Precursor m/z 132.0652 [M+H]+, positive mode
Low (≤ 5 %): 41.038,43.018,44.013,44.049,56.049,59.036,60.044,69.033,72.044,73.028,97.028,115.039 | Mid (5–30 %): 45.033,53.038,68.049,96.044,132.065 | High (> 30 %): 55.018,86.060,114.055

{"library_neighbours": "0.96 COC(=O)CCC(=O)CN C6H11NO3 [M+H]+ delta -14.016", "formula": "C5H9NO3", "precursor_ion": "C5H10NO3+", "fragments": "114.055 C5H8NO2+; 86.060 C4H8NO+; 68.049 C4H6N+; 55.018 C3H3O+; 53.038 C4H5+", "name": "5-Aminolevulinic acid", "smiles": "NCC(=O)CCC(=O)O", "reported_from": "Phaseolus vulgaris, Homo sapiens, among others", "instrument": "Orbitrap ID-X, MSn scans merged into one pseudo-MS2", "collision_energy": "merged NCE 15/20/40/60"}
